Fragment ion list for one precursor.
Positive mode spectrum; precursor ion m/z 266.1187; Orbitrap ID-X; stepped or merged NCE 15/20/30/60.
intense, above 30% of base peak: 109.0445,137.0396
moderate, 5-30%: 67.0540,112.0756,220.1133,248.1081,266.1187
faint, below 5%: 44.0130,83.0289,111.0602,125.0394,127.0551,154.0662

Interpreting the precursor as [M+H]+ gives M = 266.1187 - 1.0073, i.e. 265.1114 Da.
Entry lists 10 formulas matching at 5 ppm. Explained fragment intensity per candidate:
C14H16FNO3 0.0 ppm, 100%
C12H18F3NS +0.8 ppm, 38%
C7H16FN7OS -2.6 ppm, 49%
C8H17FN5O2P +3.9 ppm, 48%
C11H17F2NO4 -4.3 ppm, 13%
Peak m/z 137.0396 is consistent with C8H6FO+, a subformula of C14H16FNO3 but not of C7H16FN7OS.
The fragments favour C14H16FNO3 (0.0 ppm; RDBE 7).
Formulas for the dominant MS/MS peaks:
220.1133 C13H15FNO+, loss of formic acid (or H2O + CO) (CH2O2)
137.0396 C8H6FO+, loss of C6H11NO2
112.0756 C6H10NO+, loss of C8H7FO2
109.0445 C7H6F+, loss of C7H11NO3; fluorobenzyl
67.0540 C5H7+, loss of C9H10FNO3
These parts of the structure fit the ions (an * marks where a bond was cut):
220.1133 *C1CCC(NC(=O)c2cc(F)ccc2C)C1
137.0396 *C(=O)c1cc(F)ccc1C
109.0445 *c1cc(F)ccc1C
67.0540 *C1CCC(*)C1
What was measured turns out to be Cc1ccc(F)cc1C(=O)NC1CCC(C(=O)O)C1, i.e. C14H16FNO3.
Any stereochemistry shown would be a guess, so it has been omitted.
